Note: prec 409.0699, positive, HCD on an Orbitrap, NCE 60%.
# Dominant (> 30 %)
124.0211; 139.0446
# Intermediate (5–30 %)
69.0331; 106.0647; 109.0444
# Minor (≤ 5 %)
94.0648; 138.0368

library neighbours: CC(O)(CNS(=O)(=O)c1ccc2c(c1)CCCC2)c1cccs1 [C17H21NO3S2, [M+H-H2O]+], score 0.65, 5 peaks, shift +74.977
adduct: [M+H]+
neutral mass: 408.0636
formula: C18H20N2O3S3
precursor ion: C18H21N2O3S3+
smiles: CSc1ccccc1NS(=O)(=O)c1cc2c(s1)CCN(C(=O)C1CC1)C2
name: 5-CYCLOPROPANECARBONYL-N-[2-(METHYLSULFANYL)PHENYL]-4H,5H,6H,7H-THIENO[3,2-C]PYRIDINE-2-SULFONAMIDE
